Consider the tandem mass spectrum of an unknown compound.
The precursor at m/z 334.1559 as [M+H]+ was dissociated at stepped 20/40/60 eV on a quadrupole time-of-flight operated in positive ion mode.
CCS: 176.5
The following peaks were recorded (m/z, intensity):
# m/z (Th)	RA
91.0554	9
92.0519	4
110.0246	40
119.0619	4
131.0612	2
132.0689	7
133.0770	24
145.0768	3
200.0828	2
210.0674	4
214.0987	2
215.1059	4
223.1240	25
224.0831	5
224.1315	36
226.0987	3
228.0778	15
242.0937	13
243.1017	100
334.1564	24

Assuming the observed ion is [M+H]+, M is 334.1559 - 1.0073 = 333.1486 Da.
The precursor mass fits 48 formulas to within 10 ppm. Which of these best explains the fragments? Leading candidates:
C17H20FN3O3 -0.7 ppm, 97%
C11H21FN7O2P +2.4 ppm, 98%
C20H19N3O2 +2.7 ppm, 99%
C10H17F2N9O2 +3.9 ppm, 99%
C17H23N3O2S -7.4 ppm, 96%
Rather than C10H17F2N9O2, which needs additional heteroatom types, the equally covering C20H19N3O2 is selected (+2.7 ppm, RDBE 13).
Top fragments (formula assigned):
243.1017 C13H13N3O2+, loss of C7H7
242.0937 C13H12N3O2+, loss of toluene (C7H8)
228.0778 C12H10N3O2+, loss of C8H10
224.1315 C15H16N2+, loss of C5H4NO2
223.1240 C15H15N2+, loss of C5H5NO2
133.0770 C8H9N2+, loss of C12H11NO2
110.0246 C5H4NO2+, loss of C15H16N2
Verdict: 1-benzyl-4-(5-methyl-1,3-oxazole-4-carbonyl)-1,2,3,4-tetrahydroquinoxaline, formula C20H19N3O2, SMILES Cc1ocnc1C(=O)N1CCN(Cc2ccccc2)c2ccccc21.
